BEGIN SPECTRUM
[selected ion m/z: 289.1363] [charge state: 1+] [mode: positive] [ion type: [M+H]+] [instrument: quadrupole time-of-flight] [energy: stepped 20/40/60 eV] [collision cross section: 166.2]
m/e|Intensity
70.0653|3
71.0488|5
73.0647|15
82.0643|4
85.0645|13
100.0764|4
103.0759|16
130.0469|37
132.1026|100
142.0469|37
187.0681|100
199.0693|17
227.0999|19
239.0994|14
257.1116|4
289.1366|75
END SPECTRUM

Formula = C13H18F2N2O3
Precursor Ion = C13H19F2N2O3+
Rdbe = 5
Smiles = COCC(C)(CO)NCC(=O)Nc1ccc(F)cc1F
